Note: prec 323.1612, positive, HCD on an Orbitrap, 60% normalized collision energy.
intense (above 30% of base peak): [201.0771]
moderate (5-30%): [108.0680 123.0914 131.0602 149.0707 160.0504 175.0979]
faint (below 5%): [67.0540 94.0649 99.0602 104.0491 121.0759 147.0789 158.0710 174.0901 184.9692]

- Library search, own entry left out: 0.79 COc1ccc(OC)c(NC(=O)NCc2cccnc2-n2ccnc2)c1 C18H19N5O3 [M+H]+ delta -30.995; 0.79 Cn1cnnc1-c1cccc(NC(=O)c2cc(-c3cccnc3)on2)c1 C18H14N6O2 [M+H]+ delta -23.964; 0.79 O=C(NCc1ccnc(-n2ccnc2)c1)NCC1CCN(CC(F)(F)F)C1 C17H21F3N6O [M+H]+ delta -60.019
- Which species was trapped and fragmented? [M+H]+
- Calc. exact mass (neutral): 322.1542
- Possible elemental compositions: C17H18N6O (-0.9 ppm), C22H20F2 (+1.9 ppm), C14H24F2N2O2S (+3.9 ppm), C14H19FN6O2 (-4.4 ppm); 18 CHNOPSFCl formulas within 5 ppm
- Predicted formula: C17H18N6O
- Assign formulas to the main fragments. 201.0771 C10H9N4O+; 175.0979 C9H11N4+; 149.0707 C8H9N2O+; 131.0602 C8H7N2+; 123.0914 C7H11N2+; 108.0680 C6H8N2+; 104.0491 C7H6N+; 94.0649 C6H8N+
- Elucidated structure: CC(C)c1ncncc1C(=O)Nc1cccc(-c2nncn2C)c1
